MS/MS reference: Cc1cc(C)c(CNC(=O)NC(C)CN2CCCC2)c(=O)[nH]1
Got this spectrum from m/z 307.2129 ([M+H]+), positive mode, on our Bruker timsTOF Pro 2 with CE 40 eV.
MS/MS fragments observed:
30-100%: [112.1130 [C7H14N+], 136.0764 [C8H10NO+], 155.1187 [C8H15N2O+]]
5-30%: [101.0719 [C4H9N2O+], 113.0717 [C5H9N2O+]]
0-5%: [108.0818 [C7H10N+], 110.0973 [C7H12N+]]
